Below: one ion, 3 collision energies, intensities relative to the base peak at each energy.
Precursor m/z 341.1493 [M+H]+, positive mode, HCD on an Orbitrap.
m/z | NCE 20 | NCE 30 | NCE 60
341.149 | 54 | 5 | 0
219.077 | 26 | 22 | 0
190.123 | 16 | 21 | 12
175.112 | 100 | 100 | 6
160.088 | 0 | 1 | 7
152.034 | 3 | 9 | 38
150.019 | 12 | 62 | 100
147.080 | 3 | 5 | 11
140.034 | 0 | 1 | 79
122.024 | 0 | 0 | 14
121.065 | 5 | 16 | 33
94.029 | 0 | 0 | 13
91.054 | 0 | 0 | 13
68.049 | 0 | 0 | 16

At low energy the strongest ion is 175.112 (C12H15O+), but at high energy 150.019 (C7H4NO3+) outgrows it.
Formula: C19H20N2O4
Smiles: COc1cccc(CC2CCCN2C(=O)c2cncc(C(=O)O)c2)c1
